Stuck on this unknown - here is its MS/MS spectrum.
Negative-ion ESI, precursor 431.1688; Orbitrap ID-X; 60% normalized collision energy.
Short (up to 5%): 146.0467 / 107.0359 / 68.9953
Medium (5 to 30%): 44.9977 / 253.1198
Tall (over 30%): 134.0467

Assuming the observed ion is [M+HCOO]-, M is 431.1688 - 44.9982 = 386.1706 Da.
Of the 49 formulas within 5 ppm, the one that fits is C18H22N6O4 (+0.9 ppm, RDBE 11).
Fragment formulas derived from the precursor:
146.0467 C6H4N5-, loss of C13H19NO6
134.0467 C5H4N5-, loss of C14H19NO6; deprotonated adenine
Which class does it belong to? Purine nucleosides
Assigned: APNEA / C18H22N6O4 / Nc1ccc(CCNc2ncnc3c2ncn3C2OC(CO)C(O)C2O)cc1
Isomers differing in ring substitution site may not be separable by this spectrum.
